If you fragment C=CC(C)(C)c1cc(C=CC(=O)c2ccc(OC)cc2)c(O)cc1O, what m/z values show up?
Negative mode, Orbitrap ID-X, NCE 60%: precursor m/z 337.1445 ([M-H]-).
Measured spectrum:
93.035 (1.00) C6H5O-; 187.076 (0.43) C12H11O2-; 161.061 (0.41) C10H9O2-; 201.092 (0.23) C13H13O2-; 92.027 (0.22) C6H4O-; 117.035 (0.12) C8H5O-; 187.040 (0.12); 108.022 (0.10) C6H4O2-
159.045 (0.08) C10H7O2-; 120.022 (0.07) C7H4O2-; 229.087 (0.07) C14H13O3-; 213.056 (0.07) C13H9O3-; 185.061 (0.06) C12H9O2-; 172.053 (0.05); 289.087 (0.04) C19H13O3-; 95.014 (0.04)
173.061 (0.04) C11H9O2-; 143.087 (0.04) C11H11-; 237.055 (0.03) C15H9O3-; 133.030 (0.03) C8H5O2-
